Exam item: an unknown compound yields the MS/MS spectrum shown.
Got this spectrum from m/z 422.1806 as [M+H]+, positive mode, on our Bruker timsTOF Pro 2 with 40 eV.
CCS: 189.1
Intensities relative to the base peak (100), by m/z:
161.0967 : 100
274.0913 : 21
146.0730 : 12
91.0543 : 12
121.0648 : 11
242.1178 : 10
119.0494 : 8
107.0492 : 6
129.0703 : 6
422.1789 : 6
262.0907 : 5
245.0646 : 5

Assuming [M+H]+, what neutral mass results? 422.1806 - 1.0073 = 421.1733 Da.
132 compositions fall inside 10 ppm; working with C20H22F3N5O2 (+1.8 ppm; RDBE 11).
Given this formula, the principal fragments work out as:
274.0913 C10H11F3N5O+, loss of C10H12O
262.0907 C9H11F3N5O+, loss of C11H12O
129.0703 C10H9+, loss of C10H14F3N5O2
121.0648 C8H9O+, loss of C12H14F3N5O
119.0494 C8H7O+, loss of C12H16F3N5O
107.0492 C7H7O+, loss of C13H16F3N5O
91.0543 C7H7+, loss of C13H16F3N5O2; benzyl/tropylium
Substructures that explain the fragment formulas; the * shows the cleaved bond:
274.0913 *CN(*)Cc1cc(OCC)n2nc(C(F)(F)F)nc2n1
262.0907 *N(*)Cc1cc(OCC)n2nc(C(F)(F)F)nc2n1
121.0648 *C(*)c1cccc(OC)c1
119.0494 *C(*)c1cccc(OC)c1
Solution: 1-{[7-ethoxy-2-(trifluoromethyl)-[1,2,4]triazolo[1,5-a]pyrimidin-5-yl]methyl}-2-(3-methoxyphenyl)pyrrolidine (C20H22F3N5O2), SMILES CCOc1cc(CN2CCCC2c2cccc(OC)c2)nc2nc(C(F)(F)F)nn12.
